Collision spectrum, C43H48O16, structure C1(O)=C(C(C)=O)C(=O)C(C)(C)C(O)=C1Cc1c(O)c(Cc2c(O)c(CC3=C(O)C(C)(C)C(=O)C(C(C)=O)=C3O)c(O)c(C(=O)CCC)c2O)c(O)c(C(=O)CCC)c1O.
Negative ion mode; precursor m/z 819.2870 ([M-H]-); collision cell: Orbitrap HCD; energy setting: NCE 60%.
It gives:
[81.034, 3] "C5H5O-" | [83.013, 5] "C4H3O2-" | [125.024, 4] "C6H5O3-" | [137.024, 18] "C7H5O3-" | [151.076, 35] "C9H11O2-" | [163.003, 4] | [163.076, 2] "C10H11O2-" | [179.071, 2] "C10H11O3-" | [189.055, 2] "C11H9O3-" | [195.065, 82] "C10H11O4-" | [207.065, 100] "C11H11O4-" | [219.065, 3] "C12H11O4-"
